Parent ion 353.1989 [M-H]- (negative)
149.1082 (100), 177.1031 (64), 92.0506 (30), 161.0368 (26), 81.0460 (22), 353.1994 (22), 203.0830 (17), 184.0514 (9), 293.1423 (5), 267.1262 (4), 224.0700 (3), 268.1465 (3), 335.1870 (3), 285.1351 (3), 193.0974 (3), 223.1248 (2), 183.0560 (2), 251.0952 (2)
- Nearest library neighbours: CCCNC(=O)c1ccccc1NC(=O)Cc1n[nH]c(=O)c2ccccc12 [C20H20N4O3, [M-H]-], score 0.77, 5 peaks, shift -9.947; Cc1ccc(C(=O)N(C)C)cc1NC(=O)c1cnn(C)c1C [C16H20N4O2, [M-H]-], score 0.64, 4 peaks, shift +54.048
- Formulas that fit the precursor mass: C20H26N4O2 (+1.7 ppm), C16H31FO7 (+2.2 ppm), C14H28F2N4O4 (-4.8 ppm), C15H32FN2O4P (-6.2 ppm), C13H31FN6S2 (+7.4 ppm); 41 CHNOPSFCl formulas within 10 ppm
- Identify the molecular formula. C20H26N4O2
- In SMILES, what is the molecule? Cc1c(C(=O)Nc2ccccc2C(=O)NC(C)C)cnn1C1CCCC1
- Instrument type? Bruker timsTOF Pro 2
- Collision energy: 40 eV
- Collision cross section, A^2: 195.1
